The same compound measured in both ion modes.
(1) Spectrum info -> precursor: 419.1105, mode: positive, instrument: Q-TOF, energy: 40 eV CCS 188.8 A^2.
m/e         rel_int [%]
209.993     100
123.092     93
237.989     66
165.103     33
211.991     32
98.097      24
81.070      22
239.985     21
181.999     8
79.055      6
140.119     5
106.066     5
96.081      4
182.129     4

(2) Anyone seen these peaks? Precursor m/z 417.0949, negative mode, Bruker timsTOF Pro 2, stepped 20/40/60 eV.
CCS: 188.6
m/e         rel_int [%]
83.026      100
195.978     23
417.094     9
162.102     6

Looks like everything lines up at 418.1032 from 419.1105 as [M+H]+; 418.1022 from 417.0949 as [M-H]- neutral.
- Formula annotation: C17H18ClF3N4O3
- Assigned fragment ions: from the [M-H]- precursor, 195.978 C6H2ClF3NO-; 162.102 C9H12N3-; 83.026 C3H3N2O-
- Best-matching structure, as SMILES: Cc1nc(C2(NC(=O)Cn3cc(C(F)(F)F)cc(Cl)c3=O)CCCCC2)no1
